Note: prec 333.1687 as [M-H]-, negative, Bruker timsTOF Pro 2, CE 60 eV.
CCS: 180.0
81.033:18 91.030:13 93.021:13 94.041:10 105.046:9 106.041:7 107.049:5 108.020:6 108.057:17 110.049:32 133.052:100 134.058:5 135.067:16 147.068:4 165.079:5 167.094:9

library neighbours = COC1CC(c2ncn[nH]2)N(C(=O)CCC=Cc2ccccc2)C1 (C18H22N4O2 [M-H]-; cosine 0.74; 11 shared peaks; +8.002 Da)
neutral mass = 334.1753
formula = C15H22N6O3
precursor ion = C15H21N6O3-
fragments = 135.067 C6H7N4-; 133.052 C6H5N4-; 108.057 C5H6N3-; 105.046 C6H5N2-; 94.041 C4H4N3-; 93.021 C3HN4-; 91.030 C5H3N2-; 81.033 C5H5O-
smiles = COC1CC(c2ncn[nH]2)N(C(=O)COc2c(C)nn(C)c2C)C1
